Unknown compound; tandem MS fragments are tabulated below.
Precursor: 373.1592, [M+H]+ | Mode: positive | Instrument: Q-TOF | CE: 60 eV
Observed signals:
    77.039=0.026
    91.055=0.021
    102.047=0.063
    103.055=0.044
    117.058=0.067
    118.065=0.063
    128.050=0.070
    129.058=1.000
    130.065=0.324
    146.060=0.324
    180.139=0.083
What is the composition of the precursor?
C20H25N2O3S+
Top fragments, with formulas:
180.139 C11H18NO+; 130.065 C9H8N+; 129.058 C9H7N+; 128.050 C9H6N+; 117.058 C8H7N+
Going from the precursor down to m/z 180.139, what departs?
C9H7NO2S
Is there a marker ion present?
77.039 = phenyl
Best-fit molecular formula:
C20H24N2O3S
Anyone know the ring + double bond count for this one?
10
Functional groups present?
sulfonamide, benzene ring, pyridine, pyrrolidine
Name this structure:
rac-(3aR,6aR)-1-(quinoline-6-sulfonyl)-hexahydro-1H-spiro[cyclopenta[b]pyrrole-3,4'-oxane]
Structure, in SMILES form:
O=S(=O)(c1ccc2ncccc2c1)N1CC2(CCOCC2)C2CCCC21
